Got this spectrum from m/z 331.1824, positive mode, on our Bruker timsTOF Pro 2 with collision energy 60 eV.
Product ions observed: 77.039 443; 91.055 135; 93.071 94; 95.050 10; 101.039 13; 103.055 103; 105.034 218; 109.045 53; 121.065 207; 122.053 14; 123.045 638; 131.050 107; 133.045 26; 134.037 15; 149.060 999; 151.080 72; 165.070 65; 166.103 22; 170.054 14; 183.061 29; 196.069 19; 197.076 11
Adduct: [M+H]+
Formula: C19H23FN2O2
Groups: secondary amine; tertiary amine; benzene ring; aryl fluoride
Smiles: C(NCC(c1cccc(F)c1)N(C)C)c1ccc2c(c1)OCCO2
